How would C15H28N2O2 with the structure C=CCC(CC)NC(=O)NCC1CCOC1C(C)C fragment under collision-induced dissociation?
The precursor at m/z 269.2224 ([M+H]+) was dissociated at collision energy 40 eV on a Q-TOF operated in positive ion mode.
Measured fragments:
m/z	intensité	attribution
67.055	8	C5H7+
71.050	2	C4H7O+
79.055	8	C6H7+
81.071	30	C6H9+
83.086	20	C6H11+
97.102	6	C7H13+
107.086	7	C8H11+
109.102	100	C8H13+
126.129	6	C8H16N+
127.113	9	C8H15O+
144.139	13	C8H18NO+
Collision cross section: 166.3
